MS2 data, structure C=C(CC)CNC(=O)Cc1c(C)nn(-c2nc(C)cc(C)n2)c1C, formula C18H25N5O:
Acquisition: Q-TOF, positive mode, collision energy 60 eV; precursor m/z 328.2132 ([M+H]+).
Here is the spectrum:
174.103(100) [C10H12N3+] 107.062(20) [C6H7N2+] 215.130(18) [C12H15N4+] 133.077(15) 188.119(13) [C11H14N3+] 160.089(12) [C9H10N3+] 198.103(10) [C12H12N3+] 172.090(10) 201.114(10) [C11H13N4+] 199.101(9) [C11H11N4+] 173.099(8)
Collision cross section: 189.1
